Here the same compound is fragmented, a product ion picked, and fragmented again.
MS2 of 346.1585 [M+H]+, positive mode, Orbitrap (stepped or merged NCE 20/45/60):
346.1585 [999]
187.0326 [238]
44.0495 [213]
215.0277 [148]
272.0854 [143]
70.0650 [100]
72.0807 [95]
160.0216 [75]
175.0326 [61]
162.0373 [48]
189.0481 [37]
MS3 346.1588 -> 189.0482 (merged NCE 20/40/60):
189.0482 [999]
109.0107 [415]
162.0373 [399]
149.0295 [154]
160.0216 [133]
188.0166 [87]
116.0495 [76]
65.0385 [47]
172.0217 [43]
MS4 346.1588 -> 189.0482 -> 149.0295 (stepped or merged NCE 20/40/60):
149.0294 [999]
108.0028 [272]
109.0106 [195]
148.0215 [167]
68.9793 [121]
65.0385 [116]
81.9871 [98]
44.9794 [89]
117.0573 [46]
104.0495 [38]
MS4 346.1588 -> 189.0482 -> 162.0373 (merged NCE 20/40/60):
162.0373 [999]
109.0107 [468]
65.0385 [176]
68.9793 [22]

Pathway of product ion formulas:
C18H24N3O2S+ -(C8H15NO2)-> C10H9N2S+ -(C2H2N)-> C8H7NS+
C18H24N3O2S+ -(C8H15NO2)-> C10H9N2S+ -(CHN)-> C9H8NS+
- Best-fit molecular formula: C18H23N3O2S
- Putative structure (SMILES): C(CCC)OCCCN1CC(=O)C(c2nc3ccccc3s2)=C1N
- What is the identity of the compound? (Chimeric precursor selection)
